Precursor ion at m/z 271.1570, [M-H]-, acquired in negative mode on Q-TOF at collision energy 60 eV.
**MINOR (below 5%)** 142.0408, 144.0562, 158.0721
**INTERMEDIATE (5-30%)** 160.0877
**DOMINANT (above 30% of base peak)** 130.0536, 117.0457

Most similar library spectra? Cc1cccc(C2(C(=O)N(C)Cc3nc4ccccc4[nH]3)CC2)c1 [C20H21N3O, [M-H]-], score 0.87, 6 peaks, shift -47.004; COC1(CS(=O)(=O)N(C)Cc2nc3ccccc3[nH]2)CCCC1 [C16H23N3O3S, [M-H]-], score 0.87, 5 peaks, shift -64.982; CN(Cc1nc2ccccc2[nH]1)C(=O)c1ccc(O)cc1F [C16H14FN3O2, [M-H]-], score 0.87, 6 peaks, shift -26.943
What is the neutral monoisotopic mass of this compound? 272.1637
Identify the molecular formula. C15H20N4O
Structure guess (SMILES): CN(Cc1nc2ccccc2[nH]1)C(=O)NC1CCCC1
